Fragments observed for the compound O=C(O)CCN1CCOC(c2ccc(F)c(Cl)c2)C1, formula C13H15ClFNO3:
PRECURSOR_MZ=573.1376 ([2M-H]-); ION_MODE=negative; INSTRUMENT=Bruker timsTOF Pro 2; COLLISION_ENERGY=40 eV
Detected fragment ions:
{"MZ": [159.0016,171.0018,214.0443,286.0650], "rel_int": [13,3,4,100]}
CCS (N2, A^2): 225.9
